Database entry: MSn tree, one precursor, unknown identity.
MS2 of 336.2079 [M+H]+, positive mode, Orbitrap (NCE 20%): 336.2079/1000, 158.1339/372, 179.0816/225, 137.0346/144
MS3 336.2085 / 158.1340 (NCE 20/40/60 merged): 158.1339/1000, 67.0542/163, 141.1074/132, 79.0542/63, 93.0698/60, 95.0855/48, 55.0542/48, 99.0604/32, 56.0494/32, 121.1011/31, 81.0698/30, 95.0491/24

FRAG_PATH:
C18H27FN3O2+, minus C9H10N2O2 gives C9H17FN+
{"formula": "C18H26FN3O2", "smiles": "CC(C)Oc1cnccc1NC(=O)N1C2CCC1CC(CCF)C2"}
